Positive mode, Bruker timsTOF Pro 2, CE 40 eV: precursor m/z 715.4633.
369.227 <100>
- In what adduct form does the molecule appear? [2M+Na]+
- Suggest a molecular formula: C19H30N4O2
- What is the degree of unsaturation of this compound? 7
